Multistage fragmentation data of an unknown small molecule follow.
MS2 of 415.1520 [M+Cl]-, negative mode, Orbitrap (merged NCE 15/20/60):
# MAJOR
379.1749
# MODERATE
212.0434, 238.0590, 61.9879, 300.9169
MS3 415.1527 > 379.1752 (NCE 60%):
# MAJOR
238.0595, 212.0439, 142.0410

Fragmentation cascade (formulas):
C19H23ClF3N4O- -(ClH)-> C19H22F3N4O-
Question: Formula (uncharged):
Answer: C19H23F3N4O
Question: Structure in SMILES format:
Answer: FC(F)(F)c1nc(NC2CCN(CC3CCCO3)CC2)c2ccccc2n1
